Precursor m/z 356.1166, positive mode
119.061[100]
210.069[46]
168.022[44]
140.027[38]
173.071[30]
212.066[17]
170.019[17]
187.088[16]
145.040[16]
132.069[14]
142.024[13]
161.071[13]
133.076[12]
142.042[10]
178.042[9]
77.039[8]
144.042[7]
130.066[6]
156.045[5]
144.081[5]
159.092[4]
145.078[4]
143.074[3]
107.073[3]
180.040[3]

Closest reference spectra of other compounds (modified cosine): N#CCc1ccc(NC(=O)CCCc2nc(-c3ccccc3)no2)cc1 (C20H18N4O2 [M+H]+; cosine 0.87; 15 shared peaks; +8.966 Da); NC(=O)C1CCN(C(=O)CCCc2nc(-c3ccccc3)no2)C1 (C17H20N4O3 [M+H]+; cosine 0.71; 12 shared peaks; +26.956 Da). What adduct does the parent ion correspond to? [M+H]+. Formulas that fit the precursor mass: C14H21ClF3N3S (-1.0 ppm), C19H18ClN3O2 (+1.6 ppm), C12H23ClN3O5P (+8.3 ppm); 85 CHNOPSFCl formulas within 10 ppm. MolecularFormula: C19H18ClN3O2. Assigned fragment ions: 210.069 C11H13ClNO+; 173.071 C10H9N2O+; 168.022 C8H7ClNO+; 161.071 C9H9N2O+; 145.040 C8H5N2O+; 140.027 C7H7ClN+; 132.069 C8H8N2+; 119.061 C7H7N2+. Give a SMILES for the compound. Cc1cc(Cl)ccc1NC(=O)CCCc1nc(-c2ccccc2)no1. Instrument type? Bruker timsTOF Pro 2. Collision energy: 40 eV. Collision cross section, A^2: 185.4.
